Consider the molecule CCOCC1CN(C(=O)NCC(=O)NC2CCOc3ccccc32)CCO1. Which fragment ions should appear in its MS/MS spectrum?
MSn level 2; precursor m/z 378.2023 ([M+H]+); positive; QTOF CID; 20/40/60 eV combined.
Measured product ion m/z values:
strong (>30%): 105.070 [C8H9+] 133.065 [C9H9O+] 229.119 [C10H17N2O4+]
medium (5-30%): 103.055 [C8H7+] 128.071 [C6H10NO2+] 172.097 [C8H14NO3+] 201.124 [C9H17N2O3+] 246.146 [C10H20N3O4+]
